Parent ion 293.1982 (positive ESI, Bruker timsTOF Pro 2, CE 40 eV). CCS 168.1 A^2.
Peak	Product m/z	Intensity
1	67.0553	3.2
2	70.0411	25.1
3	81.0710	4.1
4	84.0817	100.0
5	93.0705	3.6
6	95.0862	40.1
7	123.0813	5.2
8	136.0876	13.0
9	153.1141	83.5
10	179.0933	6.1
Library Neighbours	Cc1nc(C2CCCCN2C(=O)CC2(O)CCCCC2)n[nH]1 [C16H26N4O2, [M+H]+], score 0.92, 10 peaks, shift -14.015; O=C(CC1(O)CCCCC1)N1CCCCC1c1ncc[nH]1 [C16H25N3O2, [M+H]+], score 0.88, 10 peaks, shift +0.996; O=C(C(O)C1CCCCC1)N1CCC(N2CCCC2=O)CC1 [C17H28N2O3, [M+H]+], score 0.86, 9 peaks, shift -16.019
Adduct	[M+H]+
Neutral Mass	292.1899
Candidate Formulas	C13H29N2O3P (-2.2 ppm), C15H24N4O2 (+3.4 ppm), C8H21FN10O (+8.7 ppm), C10H22F2N8 (-9.0 ppm); 11 CHNOPSFCl formulas within 10 ppm
Formula	C15H24N4O2
Precursor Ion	C15H25N4O2+
Fragments	179.0933 C8H11N4O+, 153.1141 C7H13N4+, 136.0876 C7H10N3+, 123.0813 C8H11O+, 95.0862 C7H11+, 84.0817 C5H10N+, 81.0710 C6H9+, 70.0411 C2H4N3+
Groups	amide; alcohol; piperidine
Smiles	O=C(CC1(O)CCCCC1)N1CCCCC1c1nc[nH]n1
